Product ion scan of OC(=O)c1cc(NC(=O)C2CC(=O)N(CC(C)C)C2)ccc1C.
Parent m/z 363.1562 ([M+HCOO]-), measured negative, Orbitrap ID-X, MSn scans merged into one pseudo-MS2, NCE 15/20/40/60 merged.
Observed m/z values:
41.998|17;98.025|33;106.066|24;166.087|18;183.114|21;188.071|23;273.161|84;317.150|100
